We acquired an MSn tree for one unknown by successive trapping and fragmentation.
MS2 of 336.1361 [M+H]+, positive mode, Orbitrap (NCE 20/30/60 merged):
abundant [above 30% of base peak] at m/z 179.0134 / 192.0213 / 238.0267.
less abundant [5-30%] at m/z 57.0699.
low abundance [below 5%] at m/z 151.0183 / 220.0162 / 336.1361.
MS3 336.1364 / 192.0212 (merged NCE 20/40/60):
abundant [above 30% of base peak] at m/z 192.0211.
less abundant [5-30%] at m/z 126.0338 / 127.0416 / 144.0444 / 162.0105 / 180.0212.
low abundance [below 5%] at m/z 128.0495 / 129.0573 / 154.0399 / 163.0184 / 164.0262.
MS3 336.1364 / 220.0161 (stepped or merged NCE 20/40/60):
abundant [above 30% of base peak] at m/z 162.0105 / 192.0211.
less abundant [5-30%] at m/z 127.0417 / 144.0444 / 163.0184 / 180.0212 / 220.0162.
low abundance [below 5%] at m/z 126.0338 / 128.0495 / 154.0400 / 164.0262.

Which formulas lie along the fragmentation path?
C18H23ClNO3+, minus C8H16O2 gives C10H7ClNO+
C18H23ClNO3+, minus C7H16O gives C11H7ClNO2+
Formula: C18H22ClNO3
Class: Benzenoids > Benzene and substituted derivatives > Phenoxyacetic acid derivatives
Smiles: CCCCCC(C)OC(=O)COc1ccc(Cl)c2cccnc12
Name: Cloquintocet-mexyl
